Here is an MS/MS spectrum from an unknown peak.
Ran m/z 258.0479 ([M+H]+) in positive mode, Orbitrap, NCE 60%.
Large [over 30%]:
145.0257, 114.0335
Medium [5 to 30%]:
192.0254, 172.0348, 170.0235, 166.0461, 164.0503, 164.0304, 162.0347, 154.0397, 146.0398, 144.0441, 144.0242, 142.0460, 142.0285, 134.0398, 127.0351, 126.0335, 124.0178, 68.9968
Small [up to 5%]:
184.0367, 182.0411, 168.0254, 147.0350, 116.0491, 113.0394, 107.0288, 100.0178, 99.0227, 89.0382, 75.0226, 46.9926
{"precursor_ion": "C10H7F3N3O2+", "fragments": "154.0397 C9H4N3+, 145.0257 C7H4F3+, 127.0351 C7H5F2+", "formula": "C10H6F3N3O2", "groups": "carboxylic acid, benzene ring, trifluoromethyl", "smiles": "O=C(O)c1cn(-c2ccccc2C(F)(F)F)nn1"}
